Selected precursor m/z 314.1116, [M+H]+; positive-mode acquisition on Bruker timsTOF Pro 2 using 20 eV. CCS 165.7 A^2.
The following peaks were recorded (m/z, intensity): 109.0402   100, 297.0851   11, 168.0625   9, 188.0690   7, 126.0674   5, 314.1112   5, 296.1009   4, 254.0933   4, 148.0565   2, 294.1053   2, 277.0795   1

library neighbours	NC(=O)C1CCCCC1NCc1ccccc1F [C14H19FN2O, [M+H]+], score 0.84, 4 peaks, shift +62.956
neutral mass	313.1038
formula	C14H14F3N3O2
fragments	297.0851 C14H12F3N2O2+, 296.1009 C14H13F3N3O+, 254.0933 C14H12N3O2+, 188.0690 C9H9F3N+, 168.0625 C9H8F2N+
smiles	c1(C(=O)NC(CO)c2ccccc2C(F)(F)F)cnn(C)c1
